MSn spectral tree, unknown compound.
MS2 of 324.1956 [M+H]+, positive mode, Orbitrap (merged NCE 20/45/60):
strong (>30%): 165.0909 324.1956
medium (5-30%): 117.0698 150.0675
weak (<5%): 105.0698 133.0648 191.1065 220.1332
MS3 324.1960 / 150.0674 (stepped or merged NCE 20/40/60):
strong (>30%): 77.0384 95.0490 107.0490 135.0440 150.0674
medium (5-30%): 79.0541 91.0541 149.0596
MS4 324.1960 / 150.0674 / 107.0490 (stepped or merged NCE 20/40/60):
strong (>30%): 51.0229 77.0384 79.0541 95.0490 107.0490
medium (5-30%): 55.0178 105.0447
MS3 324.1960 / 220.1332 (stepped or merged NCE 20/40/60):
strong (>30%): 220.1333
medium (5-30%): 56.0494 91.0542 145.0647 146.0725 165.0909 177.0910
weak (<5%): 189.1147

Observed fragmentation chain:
C21H26NO2+, minus C12H16N gives C9H10O2+, minus C2H3O gives C7H7O+
C21H26NO2+, minus C8H8 gives C13H18NO2+
1. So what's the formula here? C21H25NO2
2. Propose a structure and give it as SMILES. COc1cc2c(cc1OC)C1CC(c3ccccc3)CCN1CC2
